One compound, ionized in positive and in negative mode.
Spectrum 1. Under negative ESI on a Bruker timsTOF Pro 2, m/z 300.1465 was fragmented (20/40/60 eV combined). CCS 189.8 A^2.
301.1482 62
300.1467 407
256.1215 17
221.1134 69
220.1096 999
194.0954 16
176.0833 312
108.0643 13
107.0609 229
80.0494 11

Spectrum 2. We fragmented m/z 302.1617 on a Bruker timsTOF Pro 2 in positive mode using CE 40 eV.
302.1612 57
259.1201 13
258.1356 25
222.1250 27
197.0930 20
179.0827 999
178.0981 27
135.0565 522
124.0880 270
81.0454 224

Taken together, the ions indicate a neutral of 301.1538 from 300.1465 as [M-H]-, 301.1544 from 302.1617 as [M+H]+.
1. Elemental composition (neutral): C15H19N5O2
2. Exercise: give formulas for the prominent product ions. from the [M+H]+ precursor, 179.0827 C9H11N2O2+; 135.0565 C7H7N2O+; 124.0880 C6H10N3+; 81.0454 C4H5N2+
3. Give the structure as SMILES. C1c2cncn2CCN1C(=O)c1n[nH]c2c1CC(C)OC2C
